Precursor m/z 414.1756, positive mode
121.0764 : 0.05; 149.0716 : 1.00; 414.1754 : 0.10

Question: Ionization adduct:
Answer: [M+H]+
Question: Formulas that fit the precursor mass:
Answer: C18H22F3N5O3 (+2.1 ppm), C16H19F4N9 (-3.9 ppm), C24H28FNS2 (+8.7 ppm), C16H31NO9S (-8.8 ppm); 120 CHNOPSFCl formulas within 10 ppm
Question: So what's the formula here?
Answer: C18H22F3N5O3
Question: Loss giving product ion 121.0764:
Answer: C11H14F3N3O3
Question: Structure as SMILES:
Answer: COC1(c2nc(CC(F)(F)F)no2)CCN(C(=O)c2cnn(C)c2C2CC2)CC1
Question: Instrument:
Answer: Bruker timsTOF Pro 2
Question: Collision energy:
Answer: 20 eV
Question: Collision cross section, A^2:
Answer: 195.8
